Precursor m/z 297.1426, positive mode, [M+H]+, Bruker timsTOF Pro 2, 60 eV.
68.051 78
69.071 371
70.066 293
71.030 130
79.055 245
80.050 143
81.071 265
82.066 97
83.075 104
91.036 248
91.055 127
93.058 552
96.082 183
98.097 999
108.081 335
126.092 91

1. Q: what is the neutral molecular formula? C12H19F3N2O3
2. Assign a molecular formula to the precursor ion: C12H20F3N2O3+
3. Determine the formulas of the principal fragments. 108.081 C7H10N+; 98.097 C6H12N+; 81.071 C6H9+; 70.066 C4H8N+; 69.071 C5H9+
4. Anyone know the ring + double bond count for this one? 3
5. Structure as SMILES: CCC(NC(=O)N1CCC(C(=O)O)C(C)C1)C(F)(F)F
6. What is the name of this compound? 3-methyl-1-{[(2S)-1,1,1-trifluorobutan-2-yl]carbamoyl}piperidine-4-carboxylic acid
